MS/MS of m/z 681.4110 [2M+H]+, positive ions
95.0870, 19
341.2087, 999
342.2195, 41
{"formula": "C18H24N6O", "fragments": "341.2087 C18H25N6O+", "smiles": "O=C(NC(C1CC1)C1CC1)C1CCN(c2ccc3nncn3n2)CC1", "instrument": "Bruker timsTOF Pro 2", "collision_energy": "20/40/60 eV combined", "ccs": "287.7"}
